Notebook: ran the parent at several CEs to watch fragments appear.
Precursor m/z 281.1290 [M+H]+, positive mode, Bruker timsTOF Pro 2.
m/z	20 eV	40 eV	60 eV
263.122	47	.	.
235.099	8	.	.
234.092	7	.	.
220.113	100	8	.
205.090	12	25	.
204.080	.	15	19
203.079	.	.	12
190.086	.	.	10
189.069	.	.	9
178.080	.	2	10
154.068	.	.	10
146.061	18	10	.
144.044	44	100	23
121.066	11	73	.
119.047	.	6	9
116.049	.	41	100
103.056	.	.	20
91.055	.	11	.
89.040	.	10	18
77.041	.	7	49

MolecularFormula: C17H16N2O2. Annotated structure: c1c(C(=O)NCc2cccc(CO)c2)ccc2cc[nH]c12.
